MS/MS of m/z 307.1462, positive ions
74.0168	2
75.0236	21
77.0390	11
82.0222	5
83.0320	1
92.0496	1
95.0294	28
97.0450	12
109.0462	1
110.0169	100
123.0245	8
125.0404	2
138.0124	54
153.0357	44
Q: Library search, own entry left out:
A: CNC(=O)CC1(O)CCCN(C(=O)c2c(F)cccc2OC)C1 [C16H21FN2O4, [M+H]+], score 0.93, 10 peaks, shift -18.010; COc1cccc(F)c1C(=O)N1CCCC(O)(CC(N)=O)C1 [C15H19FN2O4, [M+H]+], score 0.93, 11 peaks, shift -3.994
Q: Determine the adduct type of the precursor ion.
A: [M+H]+
Q: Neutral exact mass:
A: 306.1380
Q: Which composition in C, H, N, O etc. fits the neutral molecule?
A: C16H19FN2O3
Q: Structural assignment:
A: COc1cccc(F)c1C(=O)N1CCCC2C(=O)N(C)CC21
Q: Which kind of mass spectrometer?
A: Bruker timsTOF Pro 2
Q: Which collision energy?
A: 60 eV
Q: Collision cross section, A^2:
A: 166.4
